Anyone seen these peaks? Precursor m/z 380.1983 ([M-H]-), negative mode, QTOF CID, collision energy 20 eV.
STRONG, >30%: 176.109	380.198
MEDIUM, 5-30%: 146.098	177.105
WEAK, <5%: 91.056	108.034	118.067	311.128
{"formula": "C22H27N3O3", "smiles": "O=C(Nc1ccc(OC2CCCC2)nc1)N1CCCOC(c2ccccc2)C1"}
